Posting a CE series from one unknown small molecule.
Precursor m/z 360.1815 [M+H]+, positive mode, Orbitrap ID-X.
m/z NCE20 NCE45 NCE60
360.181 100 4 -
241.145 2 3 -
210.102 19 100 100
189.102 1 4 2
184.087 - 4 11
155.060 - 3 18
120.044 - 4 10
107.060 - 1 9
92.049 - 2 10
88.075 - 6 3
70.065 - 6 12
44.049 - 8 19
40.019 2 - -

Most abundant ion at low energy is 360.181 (C21H22N5O+); at high energy it is 210.102 (C13H12N3+).
{"formula": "C21H21N5O", "smiles": "CN(C(=O)Cc1cccnc1)C1CN(c2ccc(-c3ccccc3)nn2)C1"}
